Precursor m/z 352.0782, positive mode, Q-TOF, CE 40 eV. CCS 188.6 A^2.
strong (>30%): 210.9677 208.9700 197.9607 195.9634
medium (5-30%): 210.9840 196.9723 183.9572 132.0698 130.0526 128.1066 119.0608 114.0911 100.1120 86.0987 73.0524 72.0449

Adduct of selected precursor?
[M+H]+
Provide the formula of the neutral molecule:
C14H18BrN5O
Structural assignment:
CC(C)(C)CNC(=O)Cn1cc(-c2cncc(Br)c2)nn1
